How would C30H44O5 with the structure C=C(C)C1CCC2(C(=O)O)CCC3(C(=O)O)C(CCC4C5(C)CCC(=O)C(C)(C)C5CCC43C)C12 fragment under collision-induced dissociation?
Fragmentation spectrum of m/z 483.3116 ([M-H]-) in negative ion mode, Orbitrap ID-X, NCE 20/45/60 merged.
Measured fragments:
(395.3293, 0.05) C28H43O-
(421.3094, 0.05) C29H41O2-
(437.3036, 0.07) C29H41O3-
(439.3197, 0.48) C29H43O3-
(483.3095, 1.00) C30H43O5-
